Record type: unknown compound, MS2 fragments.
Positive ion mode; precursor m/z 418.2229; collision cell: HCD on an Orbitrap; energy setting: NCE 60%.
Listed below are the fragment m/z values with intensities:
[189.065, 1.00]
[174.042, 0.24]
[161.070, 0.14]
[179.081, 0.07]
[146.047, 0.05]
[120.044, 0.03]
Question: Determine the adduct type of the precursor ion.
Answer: [M+H]+
Question: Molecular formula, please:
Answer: C24H27N5O2
Question: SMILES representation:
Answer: COc1c2ccc(C(=O)N3CC(n4c(C(C)(C)C)nc5ccccc54)C3)cc2nn1C
